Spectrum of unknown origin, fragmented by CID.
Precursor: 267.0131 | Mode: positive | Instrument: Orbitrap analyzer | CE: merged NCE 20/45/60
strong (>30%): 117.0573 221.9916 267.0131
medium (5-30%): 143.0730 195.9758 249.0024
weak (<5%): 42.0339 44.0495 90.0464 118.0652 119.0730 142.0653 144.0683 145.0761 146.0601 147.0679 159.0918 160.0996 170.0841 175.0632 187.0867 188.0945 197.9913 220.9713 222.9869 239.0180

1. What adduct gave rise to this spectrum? [M+H]+
2. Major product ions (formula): 249.0024 C11H10BrN2+, 221.9916 C10H9BrN+, 195.9758 C8H7BrN+, 143.0730 C10H9N+, 117.0573 C8H7N+
3. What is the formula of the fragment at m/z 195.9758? C8H7BrN+
4. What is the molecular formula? C11H11BrN2O
5. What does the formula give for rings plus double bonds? 7
6. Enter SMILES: CC1=NC(C)C(=O)Nc2cc(Br)ccc21
